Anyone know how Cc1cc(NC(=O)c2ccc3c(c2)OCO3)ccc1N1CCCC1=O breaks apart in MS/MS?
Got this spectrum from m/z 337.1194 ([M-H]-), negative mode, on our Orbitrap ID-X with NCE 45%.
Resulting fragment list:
s (30-100%) | 337.118 [C19H17N2O4-] / 93.034 [C6H5O-] / 309.124 [C18H17N2O3-] / 121.029 [C7H5O2-] / 215.082 [C12H11N2O2-] / 91.018 [C6H3O-]
